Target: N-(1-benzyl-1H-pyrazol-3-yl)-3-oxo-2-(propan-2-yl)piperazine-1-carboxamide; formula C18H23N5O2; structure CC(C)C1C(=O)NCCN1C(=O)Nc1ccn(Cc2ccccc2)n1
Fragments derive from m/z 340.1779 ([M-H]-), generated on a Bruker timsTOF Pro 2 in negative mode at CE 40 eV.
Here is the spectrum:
Mass:
141.104 112.077 198.067 281.105 108.021 167.083 81.034 139.088 296.128 113.110 282.102 178.074
RA:
100 78 37 31 27 17 8 8 4 2 2 2
annotation:
[C7H13N2O-] [C6H10NO-] [C11H8N3O-] [C15H13N4O2-] [C4H2N3O-] [C8H11N2O2-] [C5H5O-] [C7H11N2O-] [C16H16N4O2-] [C6H13N2-] [C14H12N5O2-] [C7H8N5O-]
CCS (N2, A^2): 192.8
